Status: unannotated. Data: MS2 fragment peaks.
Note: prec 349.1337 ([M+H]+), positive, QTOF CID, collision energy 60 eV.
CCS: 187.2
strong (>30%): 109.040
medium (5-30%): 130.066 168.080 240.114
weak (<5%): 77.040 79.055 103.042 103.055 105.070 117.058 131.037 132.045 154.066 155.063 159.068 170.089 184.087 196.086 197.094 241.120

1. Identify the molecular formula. C16H20N4O3S
2. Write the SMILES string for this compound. S(=O)(=O)(c1ccc2c(c1)CCCN2C(=O)c1ccnn1C)N(C)C
